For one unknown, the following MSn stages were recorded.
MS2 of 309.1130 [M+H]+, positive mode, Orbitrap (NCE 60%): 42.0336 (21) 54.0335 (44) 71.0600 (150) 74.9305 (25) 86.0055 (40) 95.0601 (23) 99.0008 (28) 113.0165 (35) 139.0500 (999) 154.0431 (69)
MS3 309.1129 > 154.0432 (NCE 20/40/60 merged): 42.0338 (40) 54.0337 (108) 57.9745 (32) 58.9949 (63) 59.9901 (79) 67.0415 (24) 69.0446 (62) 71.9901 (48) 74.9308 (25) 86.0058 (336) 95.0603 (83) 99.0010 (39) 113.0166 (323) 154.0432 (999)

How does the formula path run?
C12H17N6O2S+ -(C6H9N3O2)-> C6H8N3S+
Question: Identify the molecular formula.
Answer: C12H16N6O2S
Question: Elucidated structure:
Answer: COc1nn(C)cc1C(=O)NC1CN(c2nnc(C)s2)C1
